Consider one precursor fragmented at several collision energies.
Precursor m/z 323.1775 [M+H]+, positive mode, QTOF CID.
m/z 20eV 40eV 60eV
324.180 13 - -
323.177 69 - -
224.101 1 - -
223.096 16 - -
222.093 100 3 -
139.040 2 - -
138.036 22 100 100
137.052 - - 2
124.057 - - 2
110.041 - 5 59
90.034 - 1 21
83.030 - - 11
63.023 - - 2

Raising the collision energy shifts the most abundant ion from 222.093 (C12H13FNO2+) to 138.036 (C7H5FNO+).
fragments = 222.093 C12H13FNO2+, 138.036 C7H5FNO+, 110.041 C6H5FN+
formula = C17H23FN2O3
smiles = CC(C)CC(=O)Nc1ccc(C(=O)NC2CCCOC2)cc1F
name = 3-fluoro-4-(3-methylbutanamido)-N-(oxan-3-yl)benzamide
